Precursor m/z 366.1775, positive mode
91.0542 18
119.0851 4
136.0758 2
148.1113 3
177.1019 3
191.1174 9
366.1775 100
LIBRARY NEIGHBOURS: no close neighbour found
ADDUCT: [M+Na]+
CANDIDATE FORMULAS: C12H22FN9O2 (+0.7 ppm), C19H28ClF2N (+1.3 ppm), C11H29N5O5S (-1.9 ppm), C19H25N3O3 (-3.8 ppm); 19 CHNOPSFCl formulas within 5 ppm
FORMULA: C19H25N3O3
SMILES: COc1ccccc1N1CCN(C(=O)c2nc(C(C)C)oc2C)CC1
NAME: 1-(2-METHOXYPHENYL)-4-[5-METHYL-2-(PROPAN-2-YL)-1,3-OXAZOLE-4-CARBONYL]PIPERAZINE
INSTRUMENT: Orbitrap ID-X
COLLISION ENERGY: merged NCE 20/45/60
